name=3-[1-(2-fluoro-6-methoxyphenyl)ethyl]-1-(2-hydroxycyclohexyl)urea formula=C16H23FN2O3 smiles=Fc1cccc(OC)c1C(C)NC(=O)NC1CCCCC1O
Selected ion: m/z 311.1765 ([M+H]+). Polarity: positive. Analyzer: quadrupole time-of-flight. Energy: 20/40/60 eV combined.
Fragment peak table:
311.177 -> I=0.24
159.114 -> I=0.07
153.072 -> I=1.00
141.103 -> I=0.03
138.048 -> I=0.15
133.066 -> I=0.04
123.061 -> I=0.06
116.108 -> I=0.90
109.046 -> I=0.04
103.055 -> I=0.37
101.039 -> I=0.02
98.097 -> I=0.58
97.046 -> I=0.02
81.071 -> I=0.19
79.055 -> I=0.05
77.040 -> I=0.15
